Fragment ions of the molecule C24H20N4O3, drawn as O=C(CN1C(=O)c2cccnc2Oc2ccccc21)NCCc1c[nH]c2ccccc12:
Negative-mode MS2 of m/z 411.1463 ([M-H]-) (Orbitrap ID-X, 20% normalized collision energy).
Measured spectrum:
{411.1455 0.362 / 304.1082 0.029 / 268.0717 0.050 / 233.0712 0.045 / 225.0661 0.035 / 165.0659 1.000 / 148.0396 0.061}
